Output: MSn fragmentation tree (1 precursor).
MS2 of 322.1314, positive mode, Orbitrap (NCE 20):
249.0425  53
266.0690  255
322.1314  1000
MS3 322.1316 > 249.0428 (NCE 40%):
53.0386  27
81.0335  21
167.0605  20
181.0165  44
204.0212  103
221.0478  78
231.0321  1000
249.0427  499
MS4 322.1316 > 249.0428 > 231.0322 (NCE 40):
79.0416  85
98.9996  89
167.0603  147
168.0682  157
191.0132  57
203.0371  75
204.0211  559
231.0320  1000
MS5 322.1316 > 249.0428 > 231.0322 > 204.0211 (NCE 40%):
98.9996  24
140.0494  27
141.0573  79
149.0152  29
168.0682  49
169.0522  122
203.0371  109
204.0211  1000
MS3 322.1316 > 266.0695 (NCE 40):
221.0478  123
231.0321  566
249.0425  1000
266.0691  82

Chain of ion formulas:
C16H21ClN3O2+ -(C4H11N)-> C12H10ClN2O2+ -(H2O)-> C12H8ClN2O+ -(CHN)-> C11H7ClNO+
C16H21ClN3O2+ -(C4H8)-> C12H13ClN3O2+
Adduct: [M+H]+
Formula: C16H20ClN3O2
Smiles: CC(C)(C)NC(=O)C1CCN(c2nc3ccc(Cl)cc3o2)C1
